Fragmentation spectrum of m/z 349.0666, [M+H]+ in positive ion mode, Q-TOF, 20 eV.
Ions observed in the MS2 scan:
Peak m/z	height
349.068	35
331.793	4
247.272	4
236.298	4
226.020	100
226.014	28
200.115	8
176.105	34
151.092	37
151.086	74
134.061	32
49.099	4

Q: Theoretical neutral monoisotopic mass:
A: 348.0591
Q: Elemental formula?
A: C13H14F2N2O5S
Q: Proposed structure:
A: O=C1OCCN1c1ccc(S(=O)(=O)N2CC(OC(F)F)C2)cc1
